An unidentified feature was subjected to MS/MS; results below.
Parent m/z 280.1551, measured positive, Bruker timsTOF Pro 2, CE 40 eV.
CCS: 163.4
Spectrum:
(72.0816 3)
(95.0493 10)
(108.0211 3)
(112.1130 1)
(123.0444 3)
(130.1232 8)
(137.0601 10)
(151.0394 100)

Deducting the [M+H]+ adduct from the precursor gives 280.1551 - 1.0073 = 279.1478 Da.
14 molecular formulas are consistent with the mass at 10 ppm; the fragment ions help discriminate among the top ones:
C8H21N7O2S +0.3 ppm, 88%
C15H21NO4 +2.7 ppm, 100%
C13H23F2NOS +3.5 ppm, 88%
Final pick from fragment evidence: C15H21NO4, at +2.7 ppm, RDBE 6.
Which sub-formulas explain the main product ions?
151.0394 C8H7O3+, loss of C7H15NO
137.0601 C8H9O2+, loss of C7H13NO2
130.1232 C7H16NO+, loss of C8H6O3
123.0444 C7H7O2+, loss of C8H15NO2
108.0211 C6H4O2+, loss of C9H18NO2
95.0493 C6H7O+, loss of C9H15NO3
So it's COc1ccc(C(=O)N2CC(C)(C)OCC2C)c(O)c1, which fits C15H21NO4.
